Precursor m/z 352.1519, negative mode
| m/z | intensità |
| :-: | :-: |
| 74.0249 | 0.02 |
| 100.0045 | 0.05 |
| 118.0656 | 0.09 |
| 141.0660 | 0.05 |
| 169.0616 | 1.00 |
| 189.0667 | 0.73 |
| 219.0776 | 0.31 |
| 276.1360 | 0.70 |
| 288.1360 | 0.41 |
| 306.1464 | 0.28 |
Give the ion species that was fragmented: [M+HCOO]-. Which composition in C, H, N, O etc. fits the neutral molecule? C15H21N3O4. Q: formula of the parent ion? C16H22N3O6-. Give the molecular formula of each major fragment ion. 306.1464 C15H20N3O4-, 288.1360 C15H18N3O3-, 276.1360 C14H18N3O3-, 219.0776 C11H11N2O3-, 189.0667 C10H9N2O2-, 169.0616 C7H9N2O3-, 141.0660 C6H9N2O2-, 118.0656 C8H8N-. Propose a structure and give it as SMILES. O=C(NCC(=O)N1CCOCC1)NC(CO)c1ccccc1. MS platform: Bruker timsTOF Pro 2. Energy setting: 20/40/60 eV combined. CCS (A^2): 182.4.
